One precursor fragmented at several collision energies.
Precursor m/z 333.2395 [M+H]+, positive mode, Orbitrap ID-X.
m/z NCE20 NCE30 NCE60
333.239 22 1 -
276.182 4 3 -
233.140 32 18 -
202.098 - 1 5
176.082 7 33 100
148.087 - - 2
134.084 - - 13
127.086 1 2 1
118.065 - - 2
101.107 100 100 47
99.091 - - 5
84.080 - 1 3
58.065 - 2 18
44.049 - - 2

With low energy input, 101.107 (C5H13N2+) is the prominent product ion; with high energy input, 176.082 (C9H10N3O+) is.
fragments	233.140 C12H17N4O+, 176.082 C9H10N3O+, 134.084 C8H10N2+, 101.107 C5H13N2+, 58.065 C3H8N+
formula	C17H28N6O
smiles	CN1CCN(C(=O)NCc2ccnc(N3CCN(C)CC3)c2)CC1
